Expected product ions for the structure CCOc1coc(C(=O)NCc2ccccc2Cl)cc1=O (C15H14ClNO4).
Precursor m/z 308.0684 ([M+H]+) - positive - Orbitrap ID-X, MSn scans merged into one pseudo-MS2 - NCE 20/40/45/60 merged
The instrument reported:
**S, >30%** 113.023 [C5H5O3+]	280.037 [C13H11ClNO4+]	308.068 [C15H15ClNO4+]
**M, 5-30%** 67.018 [C4H3O+]	89.038 [C7H5+]	125.015 [C7H6Cl+]
**W, <5%** 63.023	90.046 [C7H6+]	95.013 [C5H3O2+]	98.999	140.026 [C7H7ClN+]
